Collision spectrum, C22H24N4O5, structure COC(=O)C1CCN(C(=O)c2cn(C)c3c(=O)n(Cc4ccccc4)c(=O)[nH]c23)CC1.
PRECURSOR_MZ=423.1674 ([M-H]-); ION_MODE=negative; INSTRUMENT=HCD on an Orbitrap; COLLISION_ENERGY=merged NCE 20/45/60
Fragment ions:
idx|M/Z|RelativeIntensity
1|41.9981|22
2|121.0403|6
3|135.0558|14
4|232.1089|13
5|239.0703|11
6|247.0960|13
7|254.0935|9
8|264.1350|15
9|268.1087|9
10|290.1146|61
11|391.1415|34
12|423.1672|100
